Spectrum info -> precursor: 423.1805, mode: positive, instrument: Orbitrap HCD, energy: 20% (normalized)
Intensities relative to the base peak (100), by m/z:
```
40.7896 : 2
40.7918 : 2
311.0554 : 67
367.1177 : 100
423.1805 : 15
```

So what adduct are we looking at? [M+H]+. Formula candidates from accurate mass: C25H26O6 (+0.7 ppm), C13H29F3N6O2S2 (-3.1 ppm), C11H23F5N10S (-3.7 ppm), C18H28F6O2S (+4.3 ppm); 91 CHNOPSFCl formulas within 5 ppm. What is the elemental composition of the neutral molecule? C25H26O6. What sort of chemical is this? Phenylpropanoids and polyketides > Isoflavonoids > Isoflavans. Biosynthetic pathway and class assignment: Shikimates and Phenylpropanoids; Isoflavonoids; Isoflavones. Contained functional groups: phenol, benzene ring, prenyl. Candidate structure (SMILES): CC(C)=CCc1c(O)c(CC=C(C)C)c2occ(-c3ccc(O)cc3O)c(=O)c2c1O. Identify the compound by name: 8-prenylluteone.
